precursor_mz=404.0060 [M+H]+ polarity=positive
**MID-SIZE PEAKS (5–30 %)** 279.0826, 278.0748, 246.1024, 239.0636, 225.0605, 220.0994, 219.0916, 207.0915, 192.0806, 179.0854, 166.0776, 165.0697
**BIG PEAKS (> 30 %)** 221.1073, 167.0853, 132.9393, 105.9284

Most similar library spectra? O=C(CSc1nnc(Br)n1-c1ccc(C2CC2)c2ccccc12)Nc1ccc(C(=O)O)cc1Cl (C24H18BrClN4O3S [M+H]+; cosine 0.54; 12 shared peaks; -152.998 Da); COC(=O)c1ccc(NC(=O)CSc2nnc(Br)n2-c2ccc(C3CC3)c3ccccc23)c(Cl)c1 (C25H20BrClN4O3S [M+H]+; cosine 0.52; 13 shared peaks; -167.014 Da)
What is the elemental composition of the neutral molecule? C17H14BrN3O2S
Chemical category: Azoles / Triazoles
Structure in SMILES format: O=C(O)CSc1nnc(Br)n1-c1ccc(C2CC2)c2ccccc12
Compound: Lesinurad
Instrument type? Orbitrap ID-X
Which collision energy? 45% (normalized)
